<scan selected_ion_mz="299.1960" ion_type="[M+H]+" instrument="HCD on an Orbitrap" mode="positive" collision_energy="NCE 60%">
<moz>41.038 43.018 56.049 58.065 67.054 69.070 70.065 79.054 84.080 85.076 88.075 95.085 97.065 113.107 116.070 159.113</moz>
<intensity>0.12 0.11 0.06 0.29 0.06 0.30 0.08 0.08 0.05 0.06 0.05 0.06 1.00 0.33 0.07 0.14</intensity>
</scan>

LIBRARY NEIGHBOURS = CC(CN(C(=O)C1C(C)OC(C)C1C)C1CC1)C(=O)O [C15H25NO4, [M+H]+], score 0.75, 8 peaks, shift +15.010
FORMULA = C15H26N2O4
SMILES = CC1OC(C)C(C(=O)N2CCCN(CC(=O)O)CC2)C1C
